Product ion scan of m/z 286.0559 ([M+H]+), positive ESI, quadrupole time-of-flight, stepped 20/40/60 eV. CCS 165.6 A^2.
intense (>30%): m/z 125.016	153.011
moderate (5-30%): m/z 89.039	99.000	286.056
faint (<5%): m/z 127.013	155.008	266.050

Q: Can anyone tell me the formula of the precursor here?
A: C12H11ClF2N3O+
Q: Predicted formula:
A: C12H10ClF2N3O
Q: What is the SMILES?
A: Cc1ccc(C(=O)Nc2cnn(C(F)F)c2)cc1Cl
